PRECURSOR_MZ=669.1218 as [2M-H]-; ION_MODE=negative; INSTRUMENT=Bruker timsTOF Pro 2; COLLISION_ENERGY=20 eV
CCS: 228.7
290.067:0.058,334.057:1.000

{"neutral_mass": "335.0639", "formula": "C13H15F2NO5S"}
